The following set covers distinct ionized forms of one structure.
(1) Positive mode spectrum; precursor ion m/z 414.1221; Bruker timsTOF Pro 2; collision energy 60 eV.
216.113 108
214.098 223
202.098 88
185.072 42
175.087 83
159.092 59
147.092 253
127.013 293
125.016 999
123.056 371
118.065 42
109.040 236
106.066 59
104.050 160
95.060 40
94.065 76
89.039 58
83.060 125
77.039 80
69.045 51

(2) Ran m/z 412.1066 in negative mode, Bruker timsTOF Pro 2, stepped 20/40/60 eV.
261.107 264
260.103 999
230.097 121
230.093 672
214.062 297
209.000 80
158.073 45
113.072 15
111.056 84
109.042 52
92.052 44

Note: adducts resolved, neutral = 413.1148 from 414.1221 as [M+H]+; 413.1139 from 412.1066 as [M-H]-.
Formula	C21H20ClN3O4
Fragments	from the [M+H]+ precursor, 214.098 C12H12N3O+; 147.092 C9H11N2+; 125.016 C7H6Cl+; 109.040 C5H5N2O+; 83.060 C4H7N2+
Smiles	Cc1c(NC(=O)COC(=O)Cc2ccc(Cl)cc2)c(=O)n(-c2ccccc2)n1C
